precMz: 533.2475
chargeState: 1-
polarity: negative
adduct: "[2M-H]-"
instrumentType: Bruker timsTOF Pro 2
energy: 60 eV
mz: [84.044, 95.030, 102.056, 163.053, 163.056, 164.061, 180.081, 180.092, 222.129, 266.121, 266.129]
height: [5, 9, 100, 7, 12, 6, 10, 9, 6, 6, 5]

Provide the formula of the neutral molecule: C14H18FNO3
Can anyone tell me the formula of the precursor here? C28H35F2N2O6-
Tentative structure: CC(CC(=O)NCCCC(=O)O)c1ccc(F)cc1
